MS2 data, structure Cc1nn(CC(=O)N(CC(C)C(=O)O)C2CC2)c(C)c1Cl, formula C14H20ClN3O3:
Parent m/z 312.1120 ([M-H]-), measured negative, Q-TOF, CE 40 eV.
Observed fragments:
73.029	155
87.045	93
102.011	63
114.057	183
129.022	222
142.088	999
143.038	861
226.075	169
Collision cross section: 175.8
